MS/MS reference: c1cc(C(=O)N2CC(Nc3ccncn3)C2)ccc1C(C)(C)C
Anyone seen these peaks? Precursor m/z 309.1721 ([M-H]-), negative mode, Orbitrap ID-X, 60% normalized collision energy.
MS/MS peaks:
41.998 234, 67.030 44, 93.045 195, 94.040 999, 120.056 264, 175.112 88, 176.107 31, 202.123 92
